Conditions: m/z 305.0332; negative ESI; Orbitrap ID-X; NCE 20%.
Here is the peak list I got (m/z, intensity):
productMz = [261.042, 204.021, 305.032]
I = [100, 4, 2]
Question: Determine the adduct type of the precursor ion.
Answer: [M-H]-
Question: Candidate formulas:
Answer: C13H11N2O5P (-0.3 ppm), C14H11ClN2O4 (-0.8 ppm), C6H13Cl2FN6O3 (-1.8 ppm), C12H15FO4S2 (+2.9 ppm), C8H11F4N2O4P (+4.0 ppm); 34 CHNOPSFCl formulas within 5 ppm
Question: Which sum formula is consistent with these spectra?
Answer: C14H11ClN2O4
Question: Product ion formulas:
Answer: 204.021 C11H7ClNO-
Question: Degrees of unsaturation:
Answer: 10
Question: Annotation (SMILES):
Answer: c1nc(C(=O)NCC(=O)O)c(O)cc1-c1cccc(Cl)c1
Question: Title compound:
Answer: Vadadustat
